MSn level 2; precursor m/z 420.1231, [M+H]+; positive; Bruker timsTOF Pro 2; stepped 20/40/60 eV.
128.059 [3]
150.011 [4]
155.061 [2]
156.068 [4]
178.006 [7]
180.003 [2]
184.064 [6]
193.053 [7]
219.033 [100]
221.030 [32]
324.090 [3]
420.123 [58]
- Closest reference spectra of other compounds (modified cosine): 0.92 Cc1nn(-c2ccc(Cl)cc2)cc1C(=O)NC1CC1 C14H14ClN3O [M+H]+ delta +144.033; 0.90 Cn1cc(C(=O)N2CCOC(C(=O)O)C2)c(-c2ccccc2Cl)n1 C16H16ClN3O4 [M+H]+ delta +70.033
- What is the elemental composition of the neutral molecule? C22H18ClN5O2
- Identify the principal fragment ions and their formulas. 219.033 C11H8ClN2O+, 193.053 C10H10ClN2+, 156.068 C10H8N2+
- Which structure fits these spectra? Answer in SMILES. Cc1cc(Oc2ncccn2)ccc1NC(=O)c1cn(C)nc1-c1ccccc1Cl
